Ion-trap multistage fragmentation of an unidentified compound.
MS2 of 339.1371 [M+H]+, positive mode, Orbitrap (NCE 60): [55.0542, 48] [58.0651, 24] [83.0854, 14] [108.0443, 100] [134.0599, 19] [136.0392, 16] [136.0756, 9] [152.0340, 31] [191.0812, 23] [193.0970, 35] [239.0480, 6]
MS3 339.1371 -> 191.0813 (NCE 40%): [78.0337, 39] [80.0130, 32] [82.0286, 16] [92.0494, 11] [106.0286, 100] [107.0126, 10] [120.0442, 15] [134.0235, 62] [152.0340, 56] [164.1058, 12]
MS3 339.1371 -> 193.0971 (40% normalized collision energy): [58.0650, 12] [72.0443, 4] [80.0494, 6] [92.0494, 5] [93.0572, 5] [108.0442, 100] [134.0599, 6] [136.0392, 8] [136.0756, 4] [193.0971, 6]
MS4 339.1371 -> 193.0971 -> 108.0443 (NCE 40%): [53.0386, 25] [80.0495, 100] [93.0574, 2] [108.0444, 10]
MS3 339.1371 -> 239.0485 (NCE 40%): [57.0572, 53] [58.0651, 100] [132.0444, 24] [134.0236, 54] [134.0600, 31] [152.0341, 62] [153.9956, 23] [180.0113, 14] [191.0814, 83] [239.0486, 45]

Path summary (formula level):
C16H23N2O4S+ -(C6H12O2S)-> C10H11N2O2+
C16H23N2O4S+ -(C6H10O2S)-> C10H13N2O2+ -(C4H7NO)-> C6H6NO+
C16H23N2O4S+ -(C6H12O)-> C10H11N2O3S+
{"formula": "C16H22N2O4S", "smiles": "C1(S(=O)(=O)Nc2ccc3c(c2)C(=O)N(C)CCO3)CCCCC1"}
